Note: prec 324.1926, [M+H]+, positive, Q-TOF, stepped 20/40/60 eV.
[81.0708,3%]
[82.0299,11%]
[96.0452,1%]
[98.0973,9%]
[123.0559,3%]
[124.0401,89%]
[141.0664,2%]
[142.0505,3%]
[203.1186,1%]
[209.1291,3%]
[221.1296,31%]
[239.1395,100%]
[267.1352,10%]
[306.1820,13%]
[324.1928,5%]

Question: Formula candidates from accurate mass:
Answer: C9H25N9O2S (+0.4 ppm), C19H24F3N (-2.4 ppm), C16H25N3O4 (+2.5 ppm), C11H23F2N7O2 (-8.7 ppm); 23 CHNOPSFCl formulas within 10 ppm
Question: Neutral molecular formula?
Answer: C16H25N3O4
Question: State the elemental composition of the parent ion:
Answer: C16H26N3O4+
Question: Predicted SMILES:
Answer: CCCCC(NC(=O)c1nc(C)oc1C)C(O)C(=O)NC1CC1
